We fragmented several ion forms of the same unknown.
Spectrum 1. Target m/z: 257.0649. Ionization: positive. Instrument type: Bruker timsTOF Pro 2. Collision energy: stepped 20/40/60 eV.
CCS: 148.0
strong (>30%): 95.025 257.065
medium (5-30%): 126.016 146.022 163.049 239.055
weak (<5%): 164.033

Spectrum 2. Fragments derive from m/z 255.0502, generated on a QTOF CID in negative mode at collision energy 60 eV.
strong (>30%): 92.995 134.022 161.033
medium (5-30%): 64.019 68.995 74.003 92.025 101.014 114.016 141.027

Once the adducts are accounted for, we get 256.0576 from 257.0649 as [M+H]+; 256.0575 from 255.0502 as [M-H]-.
- Proposed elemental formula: C10H7F3N4O
- Give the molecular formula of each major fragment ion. from the [M-H]- precursor, 161.033 C6H4F3N2-, 141.027 C6H3F2N2-, 101.014 C6HN2-, 74.003 C5N-, 68.995 CF3-
- Proposed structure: O=C(Nc1cc(C(F)(F)F)ccn1)c1cc[nH]n1
